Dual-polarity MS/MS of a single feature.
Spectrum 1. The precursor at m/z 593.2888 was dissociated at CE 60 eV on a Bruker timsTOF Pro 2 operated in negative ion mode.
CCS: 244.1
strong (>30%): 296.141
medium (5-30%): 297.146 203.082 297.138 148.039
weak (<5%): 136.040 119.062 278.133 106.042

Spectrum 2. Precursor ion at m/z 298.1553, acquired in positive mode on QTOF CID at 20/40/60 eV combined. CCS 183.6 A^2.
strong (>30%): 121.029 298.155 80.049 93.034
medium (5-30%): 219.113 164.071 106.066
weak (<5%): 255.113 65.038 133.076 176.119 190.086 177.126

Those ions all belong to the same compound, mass 297.1480 from 593.2888 as [2M-H]-; 297.1480 from 298.1553 as [M+H]+.
Question: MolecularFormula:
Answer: C17H19N3O2
Question: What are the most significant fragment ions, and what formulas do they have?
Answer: from the [M+H]+ precursor, 219.113 C12H15N2O2+, 164.071 C9H10NO2+, 121.029 C7H5O2+, 93.034 C6H5O+, 80.049 C5H6N+
Question: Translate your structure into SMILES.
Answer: O=C(c1cccc(O)c1)N1CCN(Cc2ccncc2)CC1
